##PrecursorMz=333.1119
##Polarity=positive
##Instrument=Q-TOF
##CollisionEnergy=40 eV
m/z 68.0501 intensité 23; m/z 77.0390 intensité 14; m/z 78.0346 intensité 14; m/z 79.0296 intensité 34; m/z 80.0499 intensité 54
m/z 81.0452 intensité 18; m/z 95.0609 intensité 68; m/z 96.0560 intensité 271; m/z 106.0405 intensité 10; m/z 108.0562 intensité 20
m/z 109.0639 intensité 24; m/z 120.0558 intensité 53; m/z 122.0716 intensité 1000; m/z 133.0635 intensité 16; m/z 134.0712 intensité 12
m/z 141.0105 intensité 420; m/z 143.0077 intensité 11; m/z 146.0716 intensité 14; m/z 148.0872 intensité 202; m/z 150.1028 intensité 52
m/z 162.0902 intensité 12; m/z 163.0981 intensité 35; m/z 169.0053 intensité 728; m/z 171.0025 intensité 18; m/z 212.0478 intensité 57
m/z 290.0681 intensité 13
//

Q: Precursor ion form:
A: [M+H]+
Q: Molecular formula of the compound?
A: C16H17ClN4O2
Q: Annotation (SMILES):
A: O=C(O)c1ccc(CN2CCN(c3ncccn3)CC2)cc1Cl
Q: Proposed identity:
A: 2-chloro-4-{[4-(pyrimidin-2-yl)piperazin-1-yl]methyl}benzoic acid
